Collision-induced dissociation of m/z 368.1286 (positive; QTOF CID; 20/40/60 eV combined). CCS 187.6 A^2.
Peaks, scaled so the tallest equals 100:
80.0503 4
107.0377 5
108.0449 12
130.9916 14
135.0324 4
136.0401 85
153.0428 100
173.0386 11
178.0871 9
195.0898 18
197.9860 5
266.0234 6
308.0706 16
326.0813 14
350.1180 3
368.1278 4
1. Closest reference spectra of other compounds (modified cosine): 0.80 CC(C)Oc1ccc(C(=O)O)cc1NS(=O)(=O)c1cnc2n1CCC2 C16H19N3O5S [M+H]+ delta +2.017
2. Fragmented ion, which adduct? [M+H]+
3. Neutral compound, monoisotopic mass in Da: 367.1202
4. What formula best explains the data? C16H21N3O5S
5. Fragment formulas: 326.0813 C13H16N3O5S+; 308.0706 C13H14N3O4S+; 136.0401 C7H6NO2+; 130.9916 C3H3N2O2S+; 108.0449 C6H6NO+
6. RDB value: 8
7. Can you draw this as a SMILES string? CC(C)Oc1ccc(C(=O)O)cc1NS(=O)(=O)c1cnn(C(C)C)c1
